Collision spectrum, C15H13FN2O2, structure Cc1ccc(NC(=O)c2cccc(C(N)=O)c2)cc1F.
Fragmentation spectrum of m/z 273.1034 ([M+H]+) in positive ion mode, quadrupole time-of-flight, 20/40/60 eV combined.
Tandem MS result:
* 148.0399	100
* 273.1040	83
* 92.0503	34
* 103.0184	31
* 120.0449	22
* 75.0237	22
* 256.0787	5
* 105.0340	3
* 122.0609	3
* 74.0156	3
* 230.0972	3
* 65.0395	3
